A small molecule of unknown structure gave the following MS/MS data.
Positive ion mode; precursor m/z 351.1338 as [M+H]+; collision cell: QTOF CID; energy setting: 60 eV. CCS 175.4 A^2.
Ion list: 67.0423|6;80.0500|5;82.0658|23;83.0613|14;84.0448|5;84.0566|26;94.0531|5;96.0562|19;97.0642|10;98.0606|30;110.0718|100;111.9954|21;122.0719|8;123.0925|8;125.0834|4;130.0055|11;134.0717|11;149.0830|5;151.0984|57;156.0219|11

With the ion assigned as [M+H]+, the free molecule has mass 351.1338 - 1.0073 = 350.1265.
Formula: C15H19ClN6O2, +2.1 ppm, RDBE 9 (one of 87 candidates at 10 ppm).
Which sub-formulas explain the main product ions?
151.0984 C7H11N4+, loss of C8H9ClN2O2
130.0055 C5H5ClNO+, loss of C10H15N5O
111.9954 C5H3ClN+, loss of C10H17N5O2
110.0718 C5H8N3+, loss of C10H12ClN3O2
98.0606 C5H8NO+, loss of C10H12ClN5O
96.0562 C4H6N3+, loss of C11H14ClN3O2
84.0566 C3H6N3+, loss of C12H14ClN3O2
83.0613 C4H7N2+, loss of C11H13ClN4O2
82.0658 C5H8N+, loss of C10H12ClN5O2
For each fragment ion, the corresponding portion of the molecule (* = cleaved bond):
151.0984 *C1Cn2c(C)nnc2CN1C
130.0055 *Oc1ccc(Cl)cn1
111.9954 *c1ccc(Cl)cn1
110.0718 *Cc1nnc(C)n1C*
Answer: C15H19ClN6O2, Cc1nnc2n1CC(C(=O)NCCOc1ccc(Cl)cn1)N(C)C2
